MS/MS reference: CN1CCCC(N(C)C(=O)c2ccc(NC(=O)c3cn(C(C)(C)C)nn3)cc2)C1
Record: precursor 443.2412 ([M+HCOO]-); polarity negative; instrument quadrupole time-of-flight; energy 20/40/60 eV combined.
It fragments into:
intense: 246.1611, 397.2347. moderate: 215.0694, 311.1545, 397.2177.
Ion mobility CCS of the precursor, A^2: 225.7
